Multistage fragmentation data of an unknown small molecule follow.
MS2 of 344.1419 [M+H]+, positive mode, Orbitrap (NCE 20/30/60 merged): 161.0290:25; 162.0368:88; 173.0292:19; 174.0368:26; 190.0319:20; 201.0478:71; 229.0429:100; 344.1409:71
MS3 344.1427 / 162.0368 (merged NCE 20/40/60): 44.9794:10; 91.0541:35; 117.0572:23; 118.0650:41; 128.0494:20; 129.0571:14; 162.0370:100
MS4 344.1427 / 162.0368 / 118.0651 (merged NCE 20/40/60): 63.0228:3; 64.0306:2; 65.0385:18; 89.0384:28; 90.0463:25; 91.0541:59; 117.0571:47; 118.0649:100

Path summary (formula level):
C18H22N3O2S+, minus C9H14N2O2 gives C9H8NS+, minus CS gives C8H8N+
{"formula": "C18H21N3O2S", "smiles": "c1ccc2c(SCC#N)cn(CC(=O)N3CC(C)OC(C)C3)c2c1"}
